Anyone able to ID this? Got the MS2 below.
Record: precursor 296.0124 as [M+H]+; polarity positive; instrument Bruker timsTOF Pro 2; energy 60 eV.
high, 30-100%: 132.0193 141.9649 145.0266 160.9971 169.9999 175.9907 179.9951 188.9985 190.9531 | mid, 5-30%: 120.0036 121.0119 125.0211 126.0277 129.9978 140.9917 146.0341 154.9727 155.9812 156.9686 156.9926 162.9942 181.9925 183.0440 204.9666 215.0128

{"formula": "C11H9ClF3NOS", "smiles": "N#CCCCS(=O)c1ccc(Cl)c(C(F)(F)F)c1", "name": "4-[4-chloro-3-(trifluoromethyl)benzenesulfinyl]butanenitrile"}
